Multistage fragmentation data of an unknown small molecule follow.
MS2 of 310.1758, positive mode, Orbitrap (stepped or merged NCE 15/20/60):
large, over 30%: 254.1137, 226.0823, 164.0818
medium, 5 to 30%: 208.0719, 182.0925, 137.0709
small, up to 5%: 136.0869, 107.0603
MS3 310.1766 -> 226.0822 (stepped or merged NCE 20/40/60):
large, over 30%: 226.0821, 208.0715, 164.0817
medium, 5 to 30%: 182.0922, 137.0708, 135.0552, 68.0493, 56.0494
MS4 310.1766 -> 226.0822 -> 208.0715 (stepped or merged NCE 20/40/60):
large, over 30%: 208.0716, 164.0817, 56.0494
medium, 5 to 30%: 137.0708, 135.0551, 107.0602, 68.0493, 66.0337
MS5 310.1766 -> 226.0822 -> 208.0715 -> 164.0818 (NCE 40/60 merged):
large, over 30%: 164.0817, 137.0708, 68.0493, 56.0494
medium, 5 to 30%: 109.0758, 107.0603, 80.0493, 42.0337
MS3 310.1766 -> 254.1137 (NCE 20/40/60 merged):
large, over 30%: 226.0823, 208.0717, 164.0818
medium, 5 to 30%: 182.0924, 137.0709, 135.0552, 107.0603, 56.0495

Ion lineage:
C15H24N3O4+ -(C6H12)-> C9H12N3O4+ -(H2O)-> C9H10N3O3+ -(CO2)-> C8H10N3O+
C15H24N3O4+ -(C4H8)-> C11H16N3O4+
{"adduct": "[M+H]+", "formula": "C15H23N3O4", "smiles": "CCOC(=O)c1nn(C)c2c1CN(C(=O)OC(C)(C)C)CC2"}
